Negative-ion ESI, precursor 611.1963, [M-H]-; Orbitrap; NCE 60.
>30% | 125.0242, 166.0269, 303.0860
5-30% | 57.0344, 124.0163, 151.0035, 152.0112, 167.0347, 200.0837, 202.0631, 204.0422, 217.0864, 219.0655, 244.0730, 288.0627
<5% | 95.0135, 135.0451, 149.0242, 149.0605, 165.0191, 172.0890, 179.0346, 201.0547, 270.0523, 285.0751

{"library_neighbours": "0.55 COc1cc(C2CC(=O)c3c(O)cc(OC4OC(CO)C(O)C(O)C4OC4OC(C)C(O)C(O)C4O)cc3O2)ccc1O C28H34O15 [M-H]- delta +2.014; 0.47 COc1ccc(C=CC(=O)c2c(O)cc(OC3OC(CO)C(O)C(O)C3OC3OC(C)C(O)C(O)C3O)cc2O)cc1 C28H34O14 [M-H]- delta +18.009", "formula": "C28H36O15", "precursor_ion": "C28H35O15-", "fragments": "303.0860 C16H15O6-, 288.0627 C15H12O6-, 244.0730 C14H12O4-, 219.0655 C12H11O4-, 166.0269 C8H6O4-, 152.0112 C7H4O4-, 151.0035 C7H3O4-, 125.0242 C6H5O3-", "np_class": "Shikimates and Phenylpropanoids / Flavonoids / Chalcones", "groups": "ketone; phenol; alcohol; methoxy; glycoside; benzene ring", "name": "neohesperidin dihydrochalcone", "smiles": "COc1ccc(CCC(=O)c2c(O)cc(OC3OC(CO)C(O)C(O)C3OC3OC(C)C(O)C(O)C3O)cc2O)cc1O", "reported_from": "Vicia faba, Citrus reticulata, among others"}
